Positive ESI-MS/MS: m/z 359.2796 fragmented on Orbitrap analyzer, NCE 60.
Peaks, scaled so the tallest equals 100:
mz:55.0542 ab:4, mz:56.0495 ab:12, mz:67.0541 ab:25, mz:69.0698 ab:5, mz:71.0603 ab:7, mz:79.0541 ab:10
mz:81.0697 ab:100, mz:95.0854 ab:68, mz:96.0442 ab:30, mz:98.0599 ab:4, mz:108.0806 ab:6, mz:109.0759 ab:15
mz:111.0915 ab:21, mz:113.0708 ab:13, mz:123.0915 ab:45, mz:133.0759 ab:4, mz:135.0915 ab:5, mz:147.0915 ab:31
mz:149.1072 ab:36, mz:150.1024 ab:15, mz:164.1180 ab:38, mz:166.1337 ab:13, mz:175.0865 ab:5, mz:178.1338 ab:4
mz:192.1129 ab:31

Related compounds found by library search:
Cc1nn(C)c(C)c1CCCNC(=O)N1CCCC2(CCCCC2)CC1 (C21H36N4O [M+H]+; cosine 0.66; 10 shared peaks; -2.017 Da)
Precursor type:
[M+H]+
Neutral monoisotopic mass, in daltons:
358.2733
Which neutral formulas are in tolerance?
C16H34F4N4 (+1.0 ppm), C20H38O5 (+1.1 ppm), C21H34N4O (-2.6 ppm); 7 CHNOPSFCl formulas within 5 ppm
What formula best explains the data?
C21H34N4O
Give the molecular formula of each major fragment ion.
192.1129 C10H14N3O+; 164.1180 C9H14N3+; 149.1072 C9H13N2+; 147.0915 C9H11N2+; 123.0915 C7H11N2+; 96.0442 C5H6NO+; 95.0854 C7H11+; 81.0697 C6H9+
Unsaturation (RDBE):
7
What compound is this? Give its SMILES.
Cc1nn(C)c(C)c1C1C(NC2CCC3(CCCC3)CC2)CC(=O)N1C
